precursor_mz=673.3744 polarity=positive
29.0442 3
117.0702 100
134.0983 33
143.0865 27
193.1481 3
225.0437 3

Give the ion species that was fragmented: [2M+H]+
Determine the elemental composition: C21H24N2O2
Give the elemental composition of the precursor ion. C42H49N4O4+
Predicted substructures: urea, benzene ring
Write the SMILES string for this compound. O=C(NC1CCOC(c2ccccc2)C1)NC1CC1c1ccccc1
Exam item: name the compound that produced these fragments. 3-(2-phenylcyclopropyl)-1-(2-phenyloxan-4-yl)urea
MS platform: Bruker timsTOF Pro 2
Which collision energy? 60 eV
Collision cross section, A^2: 269.8
